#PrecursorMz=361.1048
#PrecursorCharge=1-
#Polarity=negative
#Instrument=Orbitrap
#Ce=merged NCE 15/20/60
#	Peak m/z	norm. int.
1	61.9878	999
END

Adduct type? [M+Cl]-. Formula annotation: C15H17F3N4O. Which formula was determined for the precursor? C15H17ClF3N4O-.
